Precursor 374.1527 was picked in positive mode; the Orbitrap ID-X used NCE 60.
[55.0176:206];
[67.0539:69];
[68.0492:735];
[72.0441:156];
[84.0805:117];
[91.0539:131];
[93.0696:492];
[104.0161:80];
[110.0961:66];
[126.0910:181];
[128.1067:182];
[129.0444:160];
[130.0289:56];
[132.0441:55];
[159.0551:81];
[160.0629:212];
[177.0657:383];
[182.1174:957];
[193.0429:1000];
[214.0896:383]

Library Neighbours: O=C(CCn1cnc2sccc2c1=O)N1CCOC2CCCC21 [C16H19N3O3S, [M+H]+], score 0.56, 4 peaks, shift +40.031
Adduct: [M+H]+
Formula: C19H23N3O3S
Precursor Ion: C19H24N3O3S+
Fragments: 193.0429 C9H9N2OS+; 182.1174 C10H16NO2+; 68.0492 C4H6N+
Smiles: O=C(CCSCc1nc(=O)c2ccccc2[nH]1)N1C2CCC1CC(O)C2
